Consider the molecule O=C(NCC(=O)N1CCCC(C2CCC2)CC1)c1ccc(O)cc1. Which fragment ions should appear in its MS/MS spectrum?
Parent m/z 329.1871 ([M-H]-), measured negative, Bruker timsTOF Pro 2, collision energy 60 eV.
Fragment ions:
mz=77.040; ab=4
mz=92.026; ab=33
mz=93.034; ab=100
mz=105.035; ab=3
mz=118.030; ab=14
mz=120.022; ab=14
mz=120.048; ab=2
mz=121.029; ab=8
mz=146.025; ab=8
mz=148.040; ab=85
mz=283.145; ab=4
mz=301.157; ab=4
Collision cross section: 180.7
